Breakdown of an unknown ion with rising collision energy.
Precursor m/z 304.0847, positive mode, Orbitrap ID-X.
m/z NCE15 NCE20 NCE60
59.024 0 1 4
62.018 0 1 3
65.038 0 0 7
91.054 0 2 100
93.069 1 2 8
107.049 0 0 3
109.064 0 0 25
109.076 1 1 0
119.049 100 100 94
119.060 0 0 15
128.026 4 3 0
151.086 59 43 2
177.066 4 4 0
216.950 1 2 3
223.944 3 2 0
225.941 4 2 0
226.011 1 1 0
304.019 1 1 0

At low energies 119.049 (C8H7O+) dominates the spectrum; 91.054 (C7H7+) does so at high energies.
Q: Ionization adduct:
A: [M+H]+
Q: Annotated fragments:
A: 151.086 C8H11N2O+, 119.049 C8H7O+, 91.054 C7H7+
Q: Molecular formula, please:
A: C15H14ClN3O2
Q: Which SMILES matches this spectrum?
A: Cc1ccccc1C(=O)NNC(=O)Nc1ccc(Cl)cc1
